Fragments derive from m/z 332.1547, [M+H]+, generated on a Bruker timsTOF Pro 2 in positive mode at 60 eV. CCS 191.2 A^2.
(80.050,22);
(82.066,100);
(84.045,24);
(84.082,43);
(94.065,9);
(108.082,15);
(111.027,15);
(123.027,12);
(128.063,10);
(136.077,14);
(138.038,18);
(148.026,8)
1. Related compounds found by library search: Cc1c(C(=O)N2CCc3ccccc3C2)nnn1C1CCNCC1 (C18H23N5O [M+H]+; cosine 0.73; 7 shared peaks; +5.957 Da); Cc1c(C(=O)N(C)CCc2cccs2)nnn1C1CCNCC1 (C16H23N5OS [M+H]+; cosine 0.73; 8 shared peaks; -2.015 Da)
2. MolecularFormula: C16H21N5OS
3. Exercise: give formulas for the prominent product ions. 138.038 C7H8NS+; 123.027 C7H7S+; 111.027 C6H7S+; 84.082 C5H10N+; 84.045 C4H6NO+; 82.066 C5H8N+
4. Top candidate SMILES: Cc1c(C(=O)N2CCc3sccc3C2)nnn1C1CCNCC1
